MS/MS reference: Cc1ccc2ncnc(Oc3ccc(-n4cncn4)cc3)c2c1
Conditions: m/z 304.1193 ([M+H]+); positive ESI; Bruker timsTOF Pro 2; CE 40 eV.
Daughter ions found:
strong (>30%): 106.0661 134.0611 304.1204 [C17H14N5O+]
medium (5-30%): 171.0676 79.0552 [C6H7+] 277.1100 116.0506 77.0397 [C6H5+] 249.1053 161.0719 [C9H9N2O+] 250.0999 117.0472 [C7H5N2+] 235.0848 91.0553
weak (<5%): 90.0353 118.0661 251.1055 172.0663 89.0397
Collision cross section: 177.9
